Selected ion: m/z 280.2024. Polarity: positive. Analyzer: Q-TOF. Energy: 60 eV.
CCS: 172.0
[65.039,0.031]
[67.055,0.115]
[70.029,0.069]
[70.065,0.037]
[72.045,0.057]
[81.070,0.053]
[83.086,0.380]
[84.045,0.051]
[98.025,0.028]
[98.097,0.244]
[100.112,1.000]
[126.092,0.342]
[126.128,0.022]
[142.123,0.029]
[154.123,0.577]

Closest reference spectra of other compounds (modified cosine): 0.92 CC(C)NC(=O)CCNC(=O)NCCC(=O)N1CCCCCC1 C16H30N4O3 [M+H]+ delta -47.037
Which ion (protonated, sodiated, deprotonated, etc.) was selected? [M+H]+
State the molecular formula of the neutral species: C15H25N3O2
Note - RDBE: 5
Please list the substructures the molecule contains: amide; urea; piperidine
Predicted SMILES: CC1CCCCN1C(=O)CCNC(=O)NC1CC=CC1
